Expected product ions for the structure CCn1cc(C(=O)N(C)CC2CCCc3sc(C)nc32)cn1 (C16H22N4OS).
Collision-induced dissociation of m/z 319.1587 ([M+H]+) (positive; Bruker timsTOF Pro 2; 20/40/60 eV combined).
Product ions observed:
# STRONG [over 30%]
123.056; 95.024; 319.159
# MEDIUM [5 to 30%]
166.069; 223.090
# WEAK [up to 5%]
195.095; 125.042
CCS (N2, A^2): 176.8
